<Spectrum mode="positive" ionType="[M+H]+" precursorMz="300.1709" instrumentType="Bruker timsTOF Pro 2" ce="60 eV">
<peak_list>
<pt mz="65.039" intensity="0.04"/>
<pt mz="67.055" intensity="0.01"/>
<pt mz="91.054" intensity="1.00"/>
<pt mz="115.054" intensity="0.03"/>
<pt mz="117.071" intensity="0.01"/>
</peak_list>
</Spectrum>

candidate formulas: C17H21N3O2 (+0.8 ppm), C11H27Cl2N5 (-2.4 ppm), C14H25ClF3N (+2.9 ppm), C9H25N5O4S (+3.0 ppm); 23 CHNOPSFCl formulas within 10 ppm
formula: C17H21N3O2
precursor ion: C17H22N3O2+
fragments: 91.054 C7H7+; 65.039 C5H5+
smiles: O=C(Nc1c(C)noc1C)NC(c1ccccc1)C1CCC1
